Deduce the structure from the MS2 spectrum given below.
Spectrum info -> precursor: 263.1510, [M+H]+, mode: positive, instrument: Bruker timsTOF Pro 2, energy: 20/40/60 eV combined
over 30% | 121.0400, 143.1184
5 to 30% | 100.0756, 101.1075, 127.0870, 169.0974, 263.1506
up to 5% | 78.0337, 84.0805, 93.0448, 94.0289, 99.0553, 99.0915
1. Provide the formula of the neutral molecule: C13H18N4O2
2. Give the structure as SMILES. CC(=O)N1CCCN(C(=O)Nc2cccnc2)CC1
3. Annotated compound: 4-acetyl-N-(pyridin-3-yl)-1,4-diazepane-1-carboxamide
